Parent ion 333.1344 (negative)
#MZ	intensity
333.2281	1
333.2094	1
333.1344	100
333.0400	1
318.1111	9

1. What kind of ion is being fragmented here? [M-H]-
2. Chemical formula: C19H18N4O2
3. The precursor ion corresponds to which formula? C19H17N4O2-
4. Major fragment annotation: 318.1111 C18H14N4O2-
5. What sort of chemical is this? Organoheterocyclic compounds > Benzimidazoles > Phenylbenzimidazoles
6. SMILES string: COc1ccc(-c2nc3ccc(C4=NNC(=O)CC4C)cc3[nH]2)cc1
7. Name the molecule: pimobendan
8. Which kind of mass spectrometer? Orbitrap ID-X
9. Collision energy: NCE 20%
